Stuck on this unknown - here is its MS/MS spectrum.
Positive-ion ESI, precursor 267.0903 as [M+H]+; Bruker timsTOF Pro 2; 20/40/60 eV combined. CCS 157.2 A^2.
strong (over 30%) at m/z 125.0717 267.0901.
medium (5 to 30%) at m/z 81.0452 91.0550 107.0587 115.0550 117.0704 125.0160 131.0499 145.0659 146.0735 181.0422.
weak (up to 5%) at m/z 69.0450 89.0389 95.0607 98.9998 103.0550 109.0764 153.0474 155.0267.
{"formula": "C13H15ClN2O2", "groups": "alcohol; benzene ring; pyrazole; aryl chloride", "smiles": "Cc1ccc(Cl)c(OCC(O)Cn2cccn2)c1"}
